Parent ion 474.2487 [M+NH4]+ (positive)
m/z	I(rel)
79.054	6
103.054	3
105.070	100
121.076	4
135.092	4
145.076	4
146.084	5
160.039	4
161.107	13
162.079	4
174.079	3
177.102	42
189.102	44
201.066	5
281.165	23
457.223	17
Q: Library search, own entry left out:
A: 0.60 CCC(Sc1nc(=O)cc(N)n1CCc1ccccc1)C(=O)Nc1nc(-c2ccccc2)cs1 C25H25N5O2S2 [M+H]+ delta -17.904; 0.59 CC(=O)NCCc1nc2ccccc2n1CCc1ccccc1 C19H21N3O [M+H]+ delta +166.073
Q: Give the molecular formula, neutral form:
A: C27H28N4O3
Q: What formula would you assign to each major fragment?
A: 457.223 C27H29N4O3+, 201.066 C11H9N2O2+, 189.102 C11H13N2O+, 177.102 C10H13N2O+, 161.107 C10H13N2+, 146.084 C9H10N2+, 105.070 C8H9+, 79.054 C6H7+
Q: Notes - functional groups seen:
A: amide; lactam; urea; benzene ring
Q: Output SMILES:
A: Cc1ccc(CNC(=O)c2cccc(CNC(=O)Nc3ccc4c(c3)CCC(=O)N4C)c2)cc1
Q: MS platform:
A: Orbitrap ID-X, MSn scans merged into one pseudo-MS2
Q: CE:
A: merged NCE 15/20/40/60
